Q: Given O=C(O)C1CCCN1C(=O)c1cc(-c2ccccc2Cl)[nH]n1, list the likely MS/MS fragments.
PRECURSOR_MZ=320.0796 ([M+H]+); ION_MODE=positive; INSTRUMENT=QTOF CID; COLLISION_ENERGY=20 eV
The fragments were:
# peak_mz I(rel) ion
70.066 28 C4H8N+
205.017 763 C10H6ClN2O+
223.027 53
274.075 1000 C14H13ClN3O+
320.081 429 C15H15ClN3O3+
Ion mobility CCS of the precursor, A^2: 171.6
